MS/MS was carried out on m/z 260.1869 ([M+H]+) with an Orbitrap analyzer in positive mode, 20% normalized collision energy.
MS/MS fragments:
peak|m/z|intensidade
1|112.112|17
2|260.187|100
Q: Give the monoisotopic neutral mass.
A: 259.1797
Q: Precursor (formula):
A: C14H22N5+
Q: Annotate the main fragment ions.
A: 112.112 C7H14N+
Q: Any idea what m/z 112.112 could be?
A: C7H14N+
Q: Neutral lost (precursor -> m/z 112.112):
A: C7H8N4
Q: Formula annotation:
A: C14H21N5
Q: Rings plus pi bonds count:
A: 7
Q: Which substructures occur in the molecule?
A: tertiary amine, piperidine, pyrimidine
Q: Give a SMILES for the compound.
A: CC1CCN(C)CC1N(C)c1ncnc2[nH]ccc12
